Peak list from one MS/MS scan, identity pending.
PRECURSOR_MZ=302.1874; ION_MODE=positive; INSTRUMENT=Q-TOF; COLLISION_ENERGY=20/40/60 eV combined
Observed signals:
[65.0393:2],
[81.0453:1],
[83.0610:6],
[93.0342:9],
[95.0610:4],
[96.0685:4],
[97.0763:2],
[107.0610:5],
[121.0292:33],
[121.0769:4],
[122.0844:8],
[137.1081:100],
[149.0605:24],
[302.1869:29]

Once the [M+H]+ adduct is accounted for, M = 302.1874 - 1.0073 = 301.1801 Da.
17 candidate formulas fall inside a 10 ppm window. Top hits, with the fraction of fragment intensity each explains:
C14H24FN3O3 -0.2 ppm, 72%
C17H23N3O2 +3.6 ppm, 100%
C12H24ClN7 +6.5 ppm, 72%
C14H27N3O2S -7.6 ppm, 72%
C10H20FN9O +8.8 ppm, 72%
On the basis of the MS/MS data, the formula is C17H23N3O2 (+3.6 ppm; 8 rings and double bonds).
Observed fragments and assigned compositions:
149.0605 C9H9O2+, loss of C8H15N3
137.1081 C8H13N2+, loss of C9H11NO2
122.0844 C7H10N2+, loss of C10H14NO2
121.0769 C7H9N2+, loss of C10H15NO2
121.0292 C7H5O2+, loss of C10H19N3
96.0685 C5H8N2+, loss of C12H16NO2
95.0610 C5H7N2+, loss of C12H17NO2
93.0342 C6H5O+, loss of C11H19N3O
83.0610 C4H7N2+, loss of C13H17NO2
Which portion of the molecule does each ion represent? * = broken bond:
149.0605 *C(=O)c1ccc(OCC)cc1
137.1081 *C(c1nccn1C)C(C)C
121.0292 *Oc1ccc(C(*)=O)cc1
96.0685 *C(*)c1nccn1C
What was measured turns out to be CCOc1ccc(C(=O)NC(c2nccn2C)C(C)C)cc1, i.e. C17H23N3O2.
